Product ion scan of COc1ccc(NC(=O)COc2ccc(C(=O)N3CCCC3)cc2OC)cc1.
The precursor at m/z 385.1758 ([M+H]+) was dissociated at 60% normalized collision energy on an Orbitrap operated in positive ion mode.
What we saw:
strong (>30%): 151.039 136.076 121.065 98.060 55.054
medium (5-30%): 164.071 160.039 149.023 137.060 135.044 109.065 82.065
